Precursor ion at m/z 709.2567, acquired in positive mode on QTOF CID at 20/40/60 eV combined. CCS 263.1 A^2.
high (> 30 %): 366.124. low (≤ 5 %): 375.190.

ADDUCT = [2M+Na]+
FORMULA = C18H18FN3O3
